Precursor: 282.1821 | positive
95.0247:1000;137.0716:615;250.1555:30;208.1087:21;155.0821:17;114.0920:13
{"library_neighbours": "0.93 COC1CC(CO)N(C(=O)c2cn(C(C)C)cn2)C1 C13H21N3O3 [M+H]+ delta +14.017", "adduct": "[M+H]+", "candidate_formulas": "C12H28NO4P (-2.7 ppm), C14H23N3O3 (+3.1 ppm), C8H24N7O2P (+6.8 ppm); 12 CHNOPSFCl formulas within 10 ppm", "formula": "C14H23N3O3", "precursor_ion": "C14H24N3O3+", "neutral_losses": "CH4O (methanol) to 250.1555", "smiles": "COCC1CC(OC)CN1C(=O)c1cn(C(C)C)cn1", "instrument": "Bruker timsTOF Pro 2", "collision_energy": "40 eV", "ccs": "166.2"}
